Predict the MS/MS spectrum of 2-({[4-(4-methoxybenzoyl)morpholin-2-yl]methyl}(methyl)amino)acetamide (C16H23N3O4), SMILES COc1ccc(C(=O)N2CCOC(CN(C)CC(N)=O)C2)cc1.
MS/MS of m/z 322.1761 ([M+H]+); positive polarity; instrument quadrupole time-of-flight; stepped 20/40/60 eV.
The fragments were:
```text
m/z: 322.1769 i: 32 ann: C16H24N3O4+
m/z: 277.1548 i: 7 ann: C15H21N2O3+
m/z: 234.1131 i: 8 ann: C13H16NO3+
m/z: 135.0446 i: 100 ann: C8H7O2+
m/z: 107.0495 i: 11 ann: C7H7O+
m/z: 92.0261 i: 7
m/z: 77.0390 i: 16 ann: C6H5+
```
Collision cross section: 174.7
